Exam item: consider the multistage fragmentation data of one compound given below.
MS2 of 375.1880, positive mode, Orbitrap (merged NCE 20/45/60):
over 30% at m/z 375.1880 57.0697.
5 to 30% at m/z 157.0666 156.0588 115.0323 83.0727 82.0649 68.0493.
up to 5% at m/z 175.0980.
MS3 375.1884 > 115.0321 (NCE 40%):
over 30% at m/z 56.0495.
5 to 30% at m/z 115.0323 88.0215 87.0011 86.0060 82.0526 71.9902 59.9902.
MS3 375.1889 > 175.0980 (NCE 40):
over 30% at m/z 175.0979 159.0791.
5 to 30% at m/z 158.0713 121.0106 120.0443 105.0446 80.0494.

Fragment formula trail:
C16H31N4O2S2+ -(C12H24N2O2S)-> C4H7N2S+
1. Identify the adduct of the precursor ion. [M+H]+
2. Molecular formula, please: C16H30N4O2S2
3. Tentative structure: n1c(CC)nsc1N1CCCN(S(=O)(=O)CCCC(C)(C)C)CC1
